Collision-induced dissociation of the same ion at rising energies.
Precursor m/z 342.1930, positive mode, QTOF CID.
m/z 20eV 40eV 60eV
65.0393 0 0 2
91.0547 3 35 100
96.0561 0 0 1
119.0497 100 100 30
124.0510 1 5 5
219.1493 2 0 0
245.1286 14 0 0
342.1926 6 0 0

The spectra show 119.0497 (C8H7O+) as the strongest signal at low energy, with 91.0547 (C7H7+) taking its place at high energy.
Question: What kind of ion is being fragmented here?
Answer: [M+H]+
Question: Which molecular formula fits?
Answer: C18H23N5O2
Question: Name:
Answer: N-(1-methyl-1H-pyrazol-4-yl)-4-(2-methylbenzamido)piperidine-1-carboxamide
Question: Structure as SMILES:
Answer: Cc1ccccc1C(=O)NC1CCN(C(=O)Nc2cnn(C)c2)CC1
